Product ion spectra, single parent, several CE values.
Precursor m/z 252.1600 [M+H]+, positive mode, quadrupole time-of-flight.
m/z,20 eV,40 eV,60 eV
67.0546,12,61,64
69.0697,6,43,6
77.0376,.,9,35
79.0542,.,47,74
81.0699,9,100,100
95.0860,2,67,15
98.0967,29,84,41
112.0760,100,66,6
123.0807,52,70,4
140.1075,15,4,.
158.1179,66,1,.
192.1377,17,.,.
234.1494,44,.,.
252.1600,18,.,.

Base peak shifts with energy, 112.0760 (C6H10NO+) first, then 81.0699 (C6H9+) at the top of the ramp.
Fragments: 234.1494 C14H20NO2+, 192.1377 C12H18NO+, 158.1179 C8H16NO2+, 140.1075 C8H14NO+, 123.0807 C8H11O+, 112.0760 C6H10NO+, 98.0967 C6H12N+, 95.0860 C7H11+
Formula: C14H21NO3
Smiles: O=C(O)CC1(NC(=O)C2CC=CC2)CCCCC1
